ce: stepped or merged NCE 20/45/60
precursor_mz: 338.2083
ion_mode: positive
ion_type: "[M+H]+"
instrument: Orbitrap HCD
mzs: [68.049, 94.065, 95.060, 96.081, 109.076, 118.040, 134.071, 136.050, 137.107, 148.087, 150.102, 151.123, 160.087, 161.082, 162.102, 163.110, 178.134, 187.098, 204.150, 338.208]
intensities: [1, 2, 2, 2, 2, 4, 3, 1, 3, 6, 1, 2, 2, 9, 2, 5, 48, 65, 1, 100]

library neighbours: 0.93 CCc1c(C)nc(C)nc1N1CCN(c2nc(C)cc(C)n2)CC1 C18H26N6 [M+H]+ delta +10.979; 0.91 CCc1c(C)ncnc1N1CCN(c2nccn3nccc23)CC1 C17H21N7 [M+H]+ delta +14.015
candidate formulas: C10H27N9O2S (+0.5 ppm), C18H23N7 (-1.4 ppm), C15H24FN7O (-4.8 ppm); 12 CHNOPSFCl formulas within 5 ppm
formula: C18H23N7
groups: piperazine, pyrazole, pyrimidine
smiles: CCc1c(C)nc(C)nc1N1CCN(c2ccn3nccc3n2)CC1
